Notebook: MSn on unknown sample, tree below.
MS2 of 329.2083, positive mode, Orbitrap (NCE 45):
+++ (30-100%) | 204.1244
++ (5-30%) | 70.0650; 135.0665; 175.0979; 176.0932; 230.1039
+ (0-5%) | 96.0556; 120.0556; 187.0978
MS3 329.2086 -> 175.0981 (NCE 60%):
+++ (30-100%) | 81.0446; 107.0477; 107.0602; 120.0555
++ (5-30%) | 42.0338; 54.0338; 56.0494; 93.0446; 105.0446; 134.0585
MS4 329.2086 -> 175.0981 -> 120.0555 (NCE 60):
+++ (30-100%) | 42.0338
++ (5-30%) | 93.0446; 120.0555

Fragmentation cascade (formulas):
C17H25N6O+ -(C8H14N2O)-> C9H11N4+ -(C3H5N)-> C6H6N3+
What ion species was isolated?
[M+H]+
What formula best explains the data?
C17H24N6O
SMILES:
N(c1ccc2nccn2n1)C1CCN(C(=O)NC2CCCC2C)C1
